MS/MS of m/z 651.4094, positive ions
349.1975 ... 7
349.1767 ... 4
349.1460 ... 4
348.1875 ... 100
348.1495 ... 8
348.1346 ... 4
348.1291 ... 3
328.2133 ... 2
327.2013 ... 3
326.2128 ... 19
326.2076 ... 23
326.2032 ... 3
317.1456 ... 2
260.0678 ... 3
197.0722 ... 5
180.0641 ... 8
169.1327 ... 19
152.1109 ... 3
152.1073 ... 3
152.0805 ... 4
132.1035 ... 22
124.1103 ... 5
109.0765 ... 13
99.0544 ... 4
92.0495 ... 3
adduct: [2M+H]+
formula: C16H27N3O4
fragments: 326.2076 C16H28N3O4+, 169.1327 C9H17N2O+, 132.1035 C6H14NO2+, 124.1103 C8H14N+, 109.0765 C6H9N2+
smiles: CCC(CC)c1cc(CNC(=O)NCC2CCC(CO)O2)on1
instrument: Bruker timsTOF Pro 2
collision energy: stepped 20/40/60 eV
ccs: 251.0
